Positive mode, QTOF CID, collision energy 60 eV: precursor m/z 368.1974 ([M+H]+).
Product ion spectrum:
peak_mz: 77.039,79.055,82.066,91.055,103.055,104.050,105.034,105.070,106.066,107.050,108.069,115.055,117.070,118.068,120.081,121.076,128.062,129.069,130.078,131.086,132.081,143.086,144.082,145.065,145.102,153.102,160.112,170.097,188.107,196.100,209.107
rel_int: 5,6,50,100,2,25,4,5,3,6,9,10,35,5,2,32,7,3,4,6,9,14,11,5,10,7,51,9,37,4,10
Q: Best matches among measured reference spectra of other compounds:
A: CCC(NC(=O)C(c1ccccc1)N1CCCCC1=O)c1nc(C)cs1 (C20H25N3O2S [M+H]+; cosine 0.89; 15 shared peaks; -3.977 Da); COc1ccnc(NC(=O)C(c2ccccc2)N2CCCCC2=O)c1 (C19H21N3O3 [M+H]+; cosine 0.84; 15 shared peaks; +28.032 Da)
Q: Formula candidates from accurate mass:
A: C14H25N9OS (-0.4 ppm), C21H25N3O3 (+1.4 ppm), C14H30N3O6P (+7.9 ppm), C19H24F3N3O (+8.1 ppm); 48 CHNOPSFCl formulas within 10 ppm
Q: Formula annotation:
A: C21H25N3O3
Q: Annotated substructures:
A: amide; lactam; methoxy; benzene ring; pyridine
Q: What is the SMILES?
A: COCCc1ccnc(NC(=O)C(c2ccccc2)N2CCCCC2=O)c1
Q: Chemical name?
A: N-[4-(2-methoxyethyl)pyridin-2-yl]-2-(2-oxopiperidin-1-yl)-2-phenylacetamide
